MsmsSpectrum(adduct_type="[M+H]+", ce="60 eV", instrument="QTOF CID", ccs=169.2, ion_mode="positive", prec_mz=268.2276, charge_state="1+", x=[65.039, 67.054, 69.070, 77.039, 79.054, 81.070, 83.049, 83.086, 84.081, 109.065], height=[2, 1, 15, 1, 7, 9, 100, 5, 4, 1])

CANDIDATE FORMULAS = C16H29NO2 (+1.9 ppm), C9H26FN7O (+7.6 ppm)
FORMULA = C16H29NO2
SMILES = CC1CC(C)(C)CCC1NC(=O)CC1CCOCC1
